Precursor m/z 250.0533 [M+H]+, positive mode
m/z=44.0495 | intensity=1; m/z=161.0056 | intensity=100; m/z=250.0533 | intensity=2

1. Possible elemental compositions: C12H11NO3S (+0.2 ppm), C10H5F2N5O (-0.8 ppm), C12H9ClFN3 (-3.5 ppm); 11 CHNOPSFCl formulas within 5 ppm
2. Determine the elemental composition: C12H11NO3S
3. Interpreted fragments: 161.0056 C9H5OS+
4. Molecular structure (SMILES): CC(NC(=O)c1ccc2sccc2c1)C(=O)O
5. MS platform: Orbitrap ID-X
6. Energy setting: NCE 15
